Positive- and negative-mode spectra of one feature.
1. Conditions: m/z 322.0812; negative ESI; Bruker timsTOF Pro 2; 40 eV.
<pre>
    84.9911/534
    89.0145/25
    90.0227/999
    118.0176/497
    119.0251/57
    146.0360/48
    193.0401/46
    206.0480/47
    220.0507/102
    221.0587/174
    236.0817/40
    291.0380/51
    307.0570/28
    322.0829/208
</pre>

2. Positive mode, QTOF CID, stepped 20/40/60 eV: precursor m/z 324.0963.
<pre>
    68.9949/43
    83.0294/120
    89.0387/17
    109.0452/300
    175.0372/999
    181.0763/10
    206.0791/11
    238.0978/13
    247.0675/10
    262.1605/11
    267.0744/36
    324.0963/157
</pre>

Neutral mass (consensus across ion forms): 323.0885 from 322.0812 as [M-H]-; 323.0890 from 324.0963 as [M+H]+
{"formula": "C15H12F3N3O2", "fragments": "from the [M+H]+ precursor, 267.0744 C13H10F3N2O+, 175.0372 C8H6F3O+, 68.9949 CF3+", "name": "4-cyano-N-methyl-N-{[3-(trifluoromethoxy)phenyl]methyl}-1H-pyrrole-2-carboxamide", "smiles": "CN(Cc1cccc(OC(F)(F)F)c1)C(=O)c1cc(C#N)c[nH]1"}
